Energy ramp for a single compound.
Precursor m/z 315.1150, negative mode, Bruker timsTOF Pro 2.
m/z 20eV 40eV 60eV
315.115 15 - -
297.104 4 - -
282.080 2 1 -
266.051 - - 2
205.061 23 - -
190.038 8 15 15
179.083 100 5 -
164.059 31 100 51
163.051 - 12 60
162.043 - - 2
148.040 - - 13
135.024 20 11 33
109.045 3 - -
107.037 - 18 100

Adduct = [M-H]-
Fragments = 205.061 C10H9N2O3-, 190.038 C9H6N2O3-, 179.083 C9H11N2O2-, 164.059 C8H8N2O2-, 163.051 C8H7N2O2-, 148.040 C8H6NO2-
Formula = C17H17FN2O3
Smiles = CNC(=O)c1cc(OC)ccc1NC(=O)Cc1ccc(F)cc1
